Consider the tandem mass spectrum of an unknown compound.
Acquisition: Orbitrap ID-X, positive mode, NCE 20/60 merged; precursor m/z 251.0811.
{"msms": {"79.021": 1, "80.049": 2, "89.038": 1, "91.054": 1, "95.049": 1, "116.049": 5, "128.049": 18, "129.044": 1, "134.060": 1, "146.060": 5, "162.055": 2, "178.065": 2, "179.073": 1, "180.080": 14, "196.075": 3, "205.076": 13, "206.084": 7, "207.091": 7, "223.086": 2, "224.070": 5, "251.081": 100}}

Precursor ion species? [M+H]+
State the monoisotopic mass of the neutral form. 250.0742
Write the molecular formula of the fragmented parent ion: C15H11N2O2+
Assign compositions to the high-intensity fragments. 207.091 C14H11N2+; 205.076 C14H9N2+; 128.049 C9H6N+
What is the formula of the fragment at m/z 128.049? C9H6N+
Neutral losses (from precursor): CO2 (carbon dioxide) to 207.091; CH2O2 (formic acid (or H2O + CO)) to 205.076
Identify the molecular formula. C15H10N2O2
Substructures: carboxylic acid, benzene ring, pyridine
Suggested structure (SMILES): O=C(O)c1cc(-c2cccnc2)nc2ccccc12
